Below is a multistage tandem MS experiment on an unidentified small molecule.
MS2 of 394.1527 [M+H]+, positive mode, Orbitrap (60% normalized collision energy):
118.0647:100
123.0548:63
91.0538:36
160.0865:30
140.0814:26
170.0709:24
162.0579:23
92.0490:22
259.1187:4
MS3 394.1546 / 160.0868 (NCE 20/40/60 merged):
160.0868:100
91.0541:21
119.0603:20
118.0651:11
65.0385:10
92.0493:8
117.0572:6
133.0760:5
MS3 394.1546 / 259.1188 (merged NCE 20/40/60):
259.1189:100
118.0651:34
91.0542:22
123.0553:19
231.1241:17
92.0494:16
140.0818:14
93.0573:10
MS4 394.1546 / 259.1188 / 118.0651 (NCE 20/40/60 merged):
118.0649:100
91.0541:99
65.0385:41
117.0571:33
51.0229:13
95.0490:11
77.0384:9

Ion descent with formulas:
C17H24N5O4S+, minus C8H14N2O4S gives C9H10N3+
C17H24N5O4S+, minus C4H9NO2S gives C13H15N4O2+, minus C5H7N3O2 gives C8H8N+
FORMULA: C17H23N5O4S
SMILES: CC1N=C(C(=O)NCCN2CCS(=O)(=O)CC2)NN(c2ccccc2)C1=O
